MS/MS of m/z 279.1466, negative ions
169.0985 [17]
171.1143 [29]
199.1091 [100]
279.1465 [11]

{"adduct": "[M-H]-", "formula": "C13H20N4O3", "fragments": "199.1091 C9H15N2O3-, 171.1143 C8H15N2O2-, 169.0985 C8H13N2O2-", "smiles": "CN(Cc1ncc[nH]1)C(=O)CN1CCCCC(O)C1=O", "instrument": "Bruker timsTOF Pro 2", "collision_energy": "20 eV", "ccs": "162.4"}
